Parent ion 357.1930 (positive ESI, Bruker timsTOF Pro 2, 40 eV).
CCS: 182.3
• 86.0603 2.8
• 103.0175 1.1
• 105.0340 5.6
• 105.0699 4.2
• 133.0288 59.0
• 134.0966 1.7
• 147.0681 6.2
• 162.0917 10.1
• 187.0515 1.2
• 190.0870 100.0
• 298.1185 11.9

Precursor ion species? [M+H]+. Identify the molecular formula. C19H24N4O3. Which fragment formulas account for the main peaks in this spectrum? 298.1185 C16H16N3O3+; 190.0870 C11H12NO2+; 162.0917 C10H12NO+; 133.0288 C8H5O2+; 105.0340 C7H5O+. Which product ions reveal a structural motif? 105.0340 = benzoyl. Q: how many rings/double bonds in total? 10. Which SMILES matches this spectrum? CCN(C)C(=O)c1cccc(C(=O)N2CCC(c3nc(C)no3)CC2)c1.
